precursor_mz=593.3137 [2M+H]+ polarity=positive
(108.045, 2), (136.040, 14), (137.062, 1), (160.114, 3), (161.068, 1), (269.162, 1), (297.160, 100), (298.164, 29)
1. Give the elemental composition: C18H20N2O2
2. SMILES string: C1CN(C(=O)c2ccn(C)c(=O)c2)CCC1c1ccccc1
3. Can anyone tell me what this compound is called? 1-methyl-4-(4-phenylpiperidine-1-carbonyl)-1,2-dihydropyridin-2-one
4. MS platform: Bruker timsTOF Pro 2
5. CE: 60 eV
6. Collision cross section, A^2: 248.4
